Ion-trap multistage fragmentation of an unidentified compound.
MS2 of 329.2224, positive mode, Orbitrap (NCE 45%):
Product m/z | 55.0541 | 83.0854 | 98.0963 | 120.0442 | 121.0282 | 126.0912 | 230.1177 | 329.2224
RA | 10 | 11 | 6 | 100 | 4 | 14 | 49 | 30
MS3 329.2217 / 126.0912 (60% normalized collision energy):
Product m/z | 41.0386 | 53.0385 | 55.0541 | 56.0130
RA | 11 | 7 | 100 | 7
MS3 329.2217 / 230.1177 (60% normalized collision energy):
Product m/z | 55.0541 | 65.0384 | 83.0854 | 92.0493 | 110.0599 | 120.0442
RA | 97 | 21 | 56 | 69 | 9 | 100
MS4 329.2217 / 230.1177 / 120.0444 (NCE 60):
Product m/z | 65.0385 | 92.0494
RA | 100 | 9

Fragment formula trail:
C20H29N2O2+, minus C13H17NO gives C7H12NO+
C20H29N2O2+, minus C6H13N gives C14H16NO2+, minus C7H10O gives C7H6NO+
1. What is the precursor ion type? [M+H]+
2. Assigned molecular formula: C20H28N2O2
3. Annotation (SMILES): O=C(Nc1ccc(C(=O)N2CCCCCC2)cc1)C1CCCCC1
4. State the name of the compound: N-[4-(1-azepanylcarbonyl)phenyl]cyclohexanecarboxamide
